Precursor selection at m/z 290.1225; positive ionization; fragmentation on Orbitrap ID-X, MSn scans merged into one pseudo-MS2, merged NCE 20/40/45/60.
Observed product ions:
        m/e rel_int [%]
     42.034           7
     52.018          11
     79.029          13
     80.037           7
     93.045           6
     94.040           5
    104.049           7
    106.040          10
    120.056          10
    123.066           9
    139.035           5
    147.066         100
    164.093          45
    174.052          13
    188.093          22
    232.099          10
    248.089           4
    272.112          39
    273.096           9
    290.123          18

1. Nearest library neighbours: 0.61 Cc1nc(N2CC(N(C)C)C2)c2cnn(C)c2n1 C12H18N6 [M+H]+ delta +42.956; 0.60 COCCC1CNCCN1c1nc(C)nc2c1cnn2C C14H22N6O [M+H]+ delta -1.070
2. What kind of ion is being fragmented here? [M+H]+
3. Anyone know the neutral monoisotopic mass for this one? 289.1150
4. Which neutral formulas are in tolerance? C11H14F3N5O (+0.6 ppm), C9H19N7S2 (+3.1 ppm), C12H19NO7 (-3.2 ppm), C8H15F4N5O2 (-3.3 ppm), C8H21ClFN5OS (+4.4 ppm); 12 CHNOPSFCl formulas within 5 ppm
5. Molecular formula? C11H14F3N5O
6. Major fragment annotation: 272.112 C11H13F3N5+, 188.093 C9H10N5+, 164.093 C7H10N5+, 147.066 C7H7N4+, 52.018 C3H2N+
7. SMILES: Cc1nc(NC(CO)CC(F)(F)F)c2cnn(C)c2n1
